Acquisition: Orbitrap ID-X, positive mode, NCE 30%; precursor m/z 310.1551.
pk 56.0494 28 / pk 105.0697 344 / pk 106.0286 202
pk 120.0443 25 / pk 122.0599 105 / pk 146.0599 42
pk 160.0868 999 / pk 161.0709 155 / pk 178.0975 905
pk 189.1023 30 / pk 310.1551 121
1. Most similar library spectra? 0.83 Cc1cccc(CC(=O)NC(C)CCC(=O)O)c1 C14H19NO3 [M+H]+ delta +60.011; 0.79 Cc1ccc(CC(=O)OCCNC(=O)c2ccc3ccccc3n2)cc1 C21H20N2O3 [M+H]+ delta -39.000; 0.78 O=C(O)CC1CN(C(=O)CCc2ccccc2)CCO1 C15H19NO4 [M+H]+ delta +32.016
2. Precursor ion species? [M+H]+
3. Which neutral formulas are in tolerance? C18H19N3O2 (+0.3 ppm), C10H20F5N3O2 (+0.8 ppm), C12H25Cl2N5 (-2.8 ppm), C13H20ClN7 (+3.1 ppm), C13H19F4N3O (+4.5 ppm); 13 CHNOPSFCl formulas within 5 ppm
4. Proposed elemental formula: C18H19N3O2
5. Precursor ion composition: C18H20N3O2+
6. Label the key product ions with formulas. 178.0975 C9H12N3O+, 161.0709 C9H9N2O+, 160.0868 C9H10N3+, 146.0599 C9H8NO+, 122.0599 C7H8NO+, 106.0286 C6H4NO+, 105.0697 C8H9+
7. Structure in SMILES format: CC1=NN(C(=O)Cc2ccc(C)cc2)C(O)(c2cccnc2)C1
8. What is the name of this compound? 3-methyl-1-[(4-methylphenyl)acetyl]-5-(3-pyridinyl)-4,5-dihydro-1H-pyrazol-5-ol
